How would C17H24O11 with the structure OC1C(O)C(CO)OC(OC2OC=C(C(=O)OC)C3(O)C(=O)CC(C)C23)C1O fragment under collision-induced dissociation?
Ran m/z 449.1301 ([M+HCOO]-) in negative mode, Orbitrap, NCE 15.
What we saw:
HIGH (> 30 %)	44.9980 [CHO2-],241.0706 [C11H13O6-]
MID (5–30 %)	223.0603 [C11H11O5-],449.1273
LOW (≤ 5 %)	139.0401,403.1220 [C17H23O11-]
